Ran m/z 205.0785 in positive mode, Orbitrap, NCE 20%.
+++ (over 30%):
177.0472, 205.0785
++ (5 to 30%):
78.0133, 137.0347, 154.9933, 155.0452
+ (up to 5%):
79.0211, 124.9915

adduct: [M+H]+
neutral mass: 204.0710
candidate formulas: C8H10F2N2O2 (+0.9 ppm), C9H14FO2P (-1.6 ppm), C11H12N2S (-4.4 ppm), C5H11F3N2O3 (-4.7 ppm); 6 CHNOPSFCl formulas within 5 ppm
formula: C8H10F2N2O2
precursor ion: C8H11F2N2O2+
smiles: C(C)n1nc(C)c(C(=O)O)c1C(F)F
